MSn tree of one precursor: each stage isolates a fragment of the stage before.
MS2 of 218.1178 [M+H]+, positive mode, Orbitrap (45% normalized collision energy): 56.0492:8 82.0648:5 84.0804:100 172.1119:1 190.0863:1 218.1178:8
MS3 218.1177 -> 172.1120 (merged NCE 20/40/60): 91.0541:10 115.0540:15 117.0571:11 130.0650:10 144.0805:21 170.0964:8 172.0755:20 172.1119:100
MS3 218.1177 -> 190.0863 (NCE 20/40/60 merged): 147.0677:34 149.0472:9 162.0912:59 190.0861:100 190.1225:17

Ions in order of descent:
C13H16NO2+ -(CH2O2)-> C12H14N+
C13H16NO2+ -(C2H4)-> C11H12NO2+
1. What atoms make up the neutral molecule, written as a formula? C13H15NO2
2. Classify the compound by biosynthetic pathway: Alkaloids; Lysine alkaloids; Quinolizidine alkaloids
3. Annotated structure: O=C1C=C2C=CC3CC2(O1)C1CCCCN31
4. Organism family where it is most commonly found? Phyllanthaceae
